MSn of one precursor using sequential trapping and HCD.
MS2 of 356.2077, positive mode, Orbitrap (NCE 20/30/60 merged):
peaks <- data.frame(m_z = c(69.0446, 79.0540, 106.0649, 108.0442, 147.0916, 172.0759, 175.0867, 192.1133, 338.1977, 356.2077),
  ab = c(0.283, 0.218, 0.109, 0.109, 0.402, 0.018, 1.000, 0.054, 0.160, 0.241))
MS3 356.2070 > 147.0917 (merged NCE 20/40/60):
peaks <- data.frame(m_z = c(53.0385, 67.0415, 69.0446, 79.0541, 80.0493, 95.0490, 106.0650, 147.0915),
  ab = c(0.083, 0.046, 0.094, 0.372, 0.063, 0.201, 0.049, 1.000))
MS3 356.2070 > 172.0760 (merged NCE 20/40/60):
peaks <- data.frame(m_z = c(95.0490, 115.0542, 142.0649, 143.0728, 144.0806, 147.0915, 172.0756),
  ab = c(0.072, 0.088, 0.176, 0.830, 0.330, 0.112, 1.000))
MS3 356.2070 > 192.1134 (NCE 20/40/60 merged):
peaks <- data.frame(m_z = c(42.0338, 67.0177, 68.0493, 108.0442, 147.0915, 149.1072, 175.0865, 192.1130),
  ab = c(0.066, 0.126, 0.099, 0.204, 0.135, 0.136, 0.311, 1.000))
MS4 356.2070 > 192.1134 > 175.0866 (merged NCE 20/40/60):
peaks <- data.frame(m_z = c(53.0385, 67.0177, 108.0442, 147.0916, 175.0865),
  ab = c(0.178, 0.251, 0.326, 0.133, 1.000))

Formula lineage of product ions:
C19H26N5O2+ -(C10H15N3O2)-> C9H11N2+
C19H26N5O2+ -(C9H12N2O)-> C10H14N3O+ -(H3N)-> C10H11N2O+
Adduct	[M+H]+
Formula	C19H25N5O2
Smiles	Cc1nc(C2CC2)nc(C)c1C(=O)NC1CC(Cn2cccn2)CC1O
